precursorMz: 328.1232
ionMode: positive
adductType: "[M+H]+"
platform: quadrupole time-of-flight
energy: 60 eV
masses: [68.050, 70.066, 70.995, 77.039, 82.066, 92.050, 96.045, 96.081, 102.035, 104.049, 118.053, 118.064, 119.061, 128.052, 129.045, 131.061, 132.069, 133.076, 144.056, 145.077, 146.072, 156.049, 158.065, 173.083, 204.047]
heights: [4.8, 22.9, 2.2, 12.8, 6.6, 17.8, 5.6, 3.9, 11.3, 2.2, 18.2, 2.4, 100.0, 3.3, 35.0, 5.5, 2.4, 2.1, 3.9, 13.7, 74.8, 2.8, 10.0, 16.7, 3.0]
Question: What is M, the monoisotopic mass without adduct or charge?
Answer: 327.1154
Question: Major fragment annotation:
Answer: 173.083 C9H9N4+; 92.050 C6H6N+; 70.066 C4H8N+
Question: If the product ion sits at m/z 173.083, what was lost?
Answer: C7H9NOS
Question: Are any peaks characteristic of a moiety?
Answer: 77.039 = phenyl; 70.066 = pyrrolinium (proline/pyrrolidine immonium)
Question: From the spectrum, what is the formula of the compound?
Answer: C16H17N5OS
Question: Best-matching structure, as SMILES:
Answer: c12ccccc1n1c(SC3CCN(C4CC4)C3=O)nnc1n2C
